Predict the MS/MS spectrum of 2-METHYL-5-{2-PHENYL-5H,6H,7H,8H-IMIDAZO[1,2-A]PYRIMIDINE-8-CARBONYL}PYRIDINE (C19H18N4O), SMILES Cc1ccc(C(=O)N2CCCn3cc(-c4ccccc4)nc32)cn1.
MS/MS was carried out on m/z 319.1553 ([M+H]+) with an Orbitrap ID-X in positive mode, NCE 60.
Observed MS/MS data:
strong (>30%): 92.0490 120.0439 198.1023
medium (5-30%): 65.0382 110.0596 199.1101 200.1180
weak (<5%): 144.0678 319.1559
